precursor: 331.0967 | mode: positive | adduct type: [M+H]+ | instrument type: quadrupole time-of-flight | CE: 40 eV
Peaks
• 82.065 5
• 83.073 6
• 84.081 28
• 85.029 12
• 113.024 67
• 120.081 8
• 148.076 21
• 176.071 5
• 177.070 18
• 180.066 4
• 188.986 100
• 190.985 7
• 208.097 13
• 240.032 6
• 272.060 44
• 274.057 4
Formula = C13H18N2O6S
Fragments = 272.060 C11H14NO5S+; 188.986 C6H5O5S+; 177.070 C6H13N2O2S+; 113.024 C5H5O3+; 84.081 C5H10N+
Name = methyl 5-{[2-(methylcarbamoyl)piperidin-1-yl]sulfonyl}furan-2-carboxylate
Smiles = C1CCCN(S(=O)(=O)c2ccc(C(=O)OC)o2)C1C(=O)NC
